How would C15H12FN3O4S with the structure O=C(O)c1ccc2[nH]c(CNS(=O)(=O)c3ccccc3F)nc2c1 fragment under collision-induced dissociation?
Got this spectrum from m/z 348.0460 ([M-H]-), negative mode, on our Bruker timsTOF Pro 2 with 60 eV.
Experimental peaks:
77.9656 <999> [NO2S-]; 90.0345 <152>; 95.0301 <100> [C6H4F-]; 110.0411 <588>; 115.0298 <60> [C7H3N2-]; 117.0457 <366> [C7H5N2-]; 129.0458 <282> [C8H5N2-]; 142.0410 <140> [C8H4N3-]; 153.9970 <674> [C6H4NO2S-]; 174.0033 <545> [C6H5FNO2S-]; 191.0615 <156>; 193.0773 <106>
CCS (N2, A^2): 168.5
